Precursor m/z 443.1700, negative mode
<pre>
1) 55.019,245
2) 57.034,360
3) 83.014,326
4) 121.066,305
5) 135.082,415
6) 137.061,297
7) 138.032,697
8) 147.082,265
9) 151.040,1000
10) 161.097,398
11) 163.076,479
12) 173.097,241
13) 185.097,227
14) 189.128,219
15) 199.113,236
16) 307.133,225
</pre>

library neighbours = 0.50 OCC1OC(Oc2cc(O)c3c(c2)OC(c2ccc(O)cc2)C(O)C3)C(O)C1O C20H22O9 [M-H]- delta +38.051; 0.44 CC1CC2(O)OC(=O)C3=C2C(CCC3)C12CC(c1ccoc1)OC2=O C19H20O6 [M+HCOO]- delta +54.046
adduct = [M-H]-
candidate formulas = C16H31F2N4O4PS (+0.2 ppm), C15H27F3N6O4S (+1.4 ppm), C14H29ClF4N4O5 (+2.3 ppm), C24H28O8 (-2.6 ppm), C11H27F3N6O9 (-4.2 ppm); 100 CHNOPSFCl formulas within 5 ppm
formula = C24H28O8
fragments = 163.076 C10H11O2-, 161.097 C11H13O-, 151.040 C8H7O3-, 138.032 C7H6O3-, 135.082 C9H11O-
class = Furopyrans
groups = lactone, ketone, alcohol
smiles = CC1OC2OC(=O)C3(C)CC4=C(CO)C5=C(CC(=O)C4(C)C(C1=O)C23)C(C)(C)OC(=O)C5
name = Purpurogenolide E
reported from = Penicillium purpurogenum
instrument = Orbitrap ID-X
collision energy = 60% (normalized)
